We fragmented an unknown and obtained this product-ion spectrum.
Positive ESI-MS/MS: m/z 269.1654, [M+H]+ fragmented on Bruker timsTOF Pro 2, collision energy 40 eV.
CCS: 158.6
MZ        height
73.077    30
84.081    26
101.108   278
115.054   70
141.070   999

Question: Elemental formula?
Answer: C17H20N2O
Question: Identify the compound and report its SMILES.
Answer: O=C(Cc1cccc2ccccc12)N1CCCNCC1
